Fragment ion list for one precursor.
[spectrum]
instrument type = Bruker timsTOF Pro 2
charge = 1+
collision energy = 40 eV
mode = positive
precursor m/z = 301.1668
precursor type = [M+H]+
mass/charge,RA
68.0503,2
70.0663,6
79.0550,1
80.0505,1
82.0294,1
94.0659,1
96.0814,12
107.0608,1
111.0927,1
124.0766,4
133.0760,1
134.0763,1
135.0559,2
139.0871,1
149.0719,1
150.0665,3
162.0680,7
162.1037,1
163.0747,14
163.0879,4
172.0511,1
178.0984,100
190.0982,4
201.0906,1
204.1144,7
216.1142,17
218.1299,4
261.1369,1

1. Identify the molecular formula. C16H20N4O2
2. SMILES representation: C=CCN1CCC(n2nc(CC)c(CC)c(C#N)c2=O)C1=O
